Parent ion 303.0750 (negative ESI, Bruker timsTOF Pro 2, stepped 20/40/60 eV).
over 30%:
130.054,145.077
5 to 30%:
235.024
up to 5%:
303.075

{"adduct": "[M-H]-", "formula": "C14H16N4S2", "fragments": "235.024 C10H9N3S2-", "smiles": "CCc1ccc(Nc2nnc(SCCCC#N)s2)cc1"}
